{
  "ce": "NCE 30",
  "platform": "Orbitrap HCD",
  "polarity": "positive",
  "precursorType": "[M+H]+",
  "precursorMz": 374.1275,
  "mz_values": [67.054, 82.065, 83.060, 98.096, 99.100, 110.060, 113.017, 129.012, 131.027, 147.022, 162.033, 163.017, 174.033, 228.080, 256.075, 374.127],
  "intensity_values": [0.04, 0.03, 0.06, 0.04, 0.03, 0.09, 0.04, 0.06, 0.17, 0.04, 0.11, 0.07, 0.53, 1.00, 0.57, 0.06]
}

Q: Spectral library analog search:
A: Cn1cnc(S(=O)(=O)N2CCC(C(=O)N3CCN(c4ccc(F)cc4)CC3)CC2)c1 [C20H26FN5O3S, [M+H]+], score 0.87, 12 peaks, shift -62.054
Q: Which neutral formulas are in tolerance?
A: C17H19N5O3S (-1.7 ppm), C17H16F5N3O (-3.0 ppm), C10H21F5N3O4P (+3.3 ppm), C16H24Cl2F3NO (+4.1 ppm); 53 CHNOPSFCl formulas within 5 ppm
Q: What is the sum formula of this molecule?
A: C17H19N5O3S
Q: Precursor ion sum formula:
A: C17H20N5O3S+
Q: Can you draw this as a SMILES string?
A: c1nc(S(=O)(=O)N2CCC(C(=O)Nc3cccc(C#N)c3)CC2)cn1C
